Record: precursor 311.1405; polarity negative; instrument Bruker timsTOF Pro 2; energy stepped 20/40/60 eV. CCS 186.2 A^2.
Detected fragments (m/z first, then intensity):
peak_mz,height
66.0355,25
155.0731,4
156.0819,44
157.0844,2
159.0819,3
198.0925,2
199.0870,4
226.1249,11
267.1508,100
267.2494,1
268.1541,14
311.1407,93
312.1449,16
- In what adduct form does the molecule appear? [M-H]-
- Assign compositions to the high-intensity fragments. 267.1508 C17H19N2O-, 199.0870 C12H11N2O-, 156.0819 C11H10N-, 66.0355 C4H4N-
- What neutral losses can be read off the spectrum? CO2 (carbon dioxide) to 267.1508
- State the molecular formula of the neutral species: C18H20N2O3
- Functional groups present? carboxylic acid, amide, benzene ring
- Record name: 2-cyclopropyl-2-({4-[(1H-pyrrol-1-yl)methyl]phenyl}formamido)propanoic acid
- SMILES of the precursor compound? CC(NC(=O)c1ccc(Cn2cccc2)cc1)(C(=O)O)C1CC1
